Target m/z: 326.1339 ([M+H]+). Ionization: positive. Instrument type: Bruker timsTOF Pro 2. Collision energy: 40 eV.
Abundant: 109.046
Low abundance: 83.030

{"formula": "C15H20FN3O2S", "fragments": "109.046 C7H6F+", "groups": "sulfonamide; benzene ring; pyrazole; aryl fluoride", "smiles": "CCN(C)S(=O)(=O)c1c(C)nn(Cc2ccc(F)cc2)c1C"}
